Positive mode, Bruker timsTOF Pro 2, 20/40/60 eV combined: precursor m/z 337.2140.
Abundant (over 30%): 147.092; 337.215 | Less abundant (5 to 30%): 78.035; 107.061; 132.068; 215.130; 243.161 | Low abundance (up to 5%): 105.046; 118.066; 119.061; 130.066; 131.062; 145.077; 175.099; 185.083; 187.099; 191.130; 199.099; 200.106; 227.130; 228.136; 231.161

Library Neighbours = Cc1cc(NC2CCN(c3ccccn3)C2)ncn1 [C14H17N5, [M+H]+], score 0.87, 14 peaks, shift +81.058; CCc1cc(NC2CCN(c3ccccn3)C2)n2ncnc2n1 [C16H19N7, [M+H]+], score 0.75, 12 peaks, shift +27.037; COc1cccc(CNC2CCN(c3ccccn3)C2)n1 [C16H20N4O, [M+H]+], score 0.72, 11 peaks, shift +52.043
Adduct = [M+H]+
Neutral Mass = 336.2062
Formula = C19H24N6
Precursor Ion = C19H25N6+
Fragments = 243.161 C14H19N4+, 215.130 C12H15N4+, 147.092 C9H11N2+
Smiles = CC(C)(C)c1cc2c(NC3CCN(c4ccccn4)C3)nccn2n1
